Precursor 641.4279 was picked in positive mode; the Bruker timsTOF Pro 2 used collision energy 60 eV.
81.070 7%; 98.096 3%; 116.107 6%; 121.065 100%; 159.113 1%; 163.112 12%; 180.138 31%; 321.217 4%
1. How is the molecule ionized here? [2M+H]+
2. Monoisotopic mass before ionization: 320.2100
3. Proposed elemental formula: C18H28N2O3
4. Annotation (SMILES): COc1ccc(CCC(C)NC(=O)NC2CCC(O)CC2)cc1
